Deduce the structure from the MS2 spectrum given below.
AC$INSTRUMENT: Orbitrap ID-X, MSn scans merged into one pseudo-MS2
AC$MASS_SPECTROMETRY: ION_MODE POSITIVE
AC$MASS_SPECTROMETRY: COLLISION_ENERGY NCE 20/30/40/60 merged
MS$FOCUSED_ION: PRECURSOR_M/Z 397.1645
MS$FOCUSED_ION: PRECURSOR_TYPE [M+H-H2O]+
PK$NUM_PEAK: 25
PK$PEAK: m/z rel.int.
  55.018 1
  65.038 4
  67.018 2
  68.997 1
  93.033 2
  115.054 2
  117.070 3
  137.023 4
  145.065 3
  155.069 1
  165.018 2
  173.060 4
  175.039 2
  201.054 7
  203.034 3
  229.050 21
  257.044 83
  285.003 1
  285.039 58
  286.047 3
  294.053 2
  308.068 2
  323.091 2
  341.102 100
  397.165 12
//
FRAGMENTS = 341.102 C19H17O6+; 286.047 C15H10O6+; 285.039 C15H9O6+; 257.044 C14H9O5+; 229.050 C13H9O4+
NEUTRAL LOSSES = C4H8 (butene) to 341.102
FORMULA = C23H26O7
RDBE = 11
SMILES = CC(C)=CCc1c(O)cc2oc3cc(O)c(O)c(CCC(C)(C)O)c3c(=O)c2c1O
NAME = Garcinone C
